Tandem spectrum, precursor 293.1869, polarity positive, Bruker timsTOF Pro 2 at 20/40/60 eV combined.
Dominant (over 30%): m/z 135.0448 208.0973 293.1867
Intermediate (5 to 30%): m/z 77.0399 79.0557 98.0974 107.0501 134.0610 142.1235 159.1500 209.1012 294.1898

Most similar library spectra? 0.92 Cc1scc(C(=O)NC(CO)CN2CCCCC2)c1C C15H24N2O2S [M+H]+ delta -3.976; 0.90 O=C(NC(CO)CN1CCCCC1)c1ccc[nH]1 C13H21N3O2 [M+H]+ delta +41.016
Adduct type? [M+H]+
Which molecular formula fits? C16H24N2O3
Determine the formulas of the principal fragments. 208.0973 C11H14NO3+, 159.1500 C8H19N2O+, 135.0448 C8H7O2+, 134.0610 C8H8NO+, 77.0399 C6H5+
List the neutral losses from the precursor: C5H11N (piperidine) to 208.0973
Which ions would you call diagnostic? 77.0399 = phenyl
State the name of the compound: 2-hydroxy-N-[1-hydroxy-3-(piperidin-1-yl)propan-2-yl]-3-methylbenzamide
Best-matching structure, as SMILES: Cc1cccc(C(=O)NC(CO)CN2CCCCC2)c1O
